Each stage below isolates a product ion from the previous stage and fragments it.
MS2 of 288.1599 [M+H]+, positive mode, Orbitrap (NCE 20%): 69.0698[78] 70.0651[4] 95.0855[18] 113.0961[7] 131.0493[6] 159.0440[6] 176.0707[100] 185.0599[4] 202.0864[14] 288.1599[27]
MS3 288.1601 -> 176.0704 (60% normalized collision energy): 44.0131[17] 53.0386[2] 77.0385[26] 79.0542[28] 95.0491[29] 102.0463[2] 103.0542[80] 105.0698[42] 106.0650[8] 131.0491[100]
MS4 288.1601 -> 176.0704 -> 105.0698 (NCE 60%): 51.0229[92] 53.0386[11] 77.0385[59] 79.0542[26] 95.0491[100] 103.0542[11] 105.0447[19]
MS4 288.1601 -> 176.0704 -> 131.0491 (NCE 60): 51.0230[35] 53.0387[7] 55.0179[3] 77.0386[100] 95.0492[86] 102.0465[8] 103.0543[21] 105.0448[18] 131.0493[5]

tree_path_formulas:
C17H22NO3+ -(C7H12O)-> C10H10NO2+ -(C2HNO2)-> C8H9+
C17H22NO3+ -(C7H12O)-> C10H10NO2+ -(CH3NO)-> C9H7O+
formula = C17H21NO3
smiles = CC1CC(NC(=O)Cc2coc3ccccc23)CC(C)O1
